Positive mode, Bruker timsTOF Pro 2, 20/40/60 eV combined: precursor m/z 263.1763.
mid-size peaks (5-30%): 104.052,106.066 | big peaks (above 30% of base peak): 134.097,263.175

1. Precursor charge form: [M+H]+
2. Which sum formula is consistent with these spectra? C15H22N2O2
3. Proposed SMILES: CCN(CC(=O)N1CCC(O)CC1)c1ccccc1
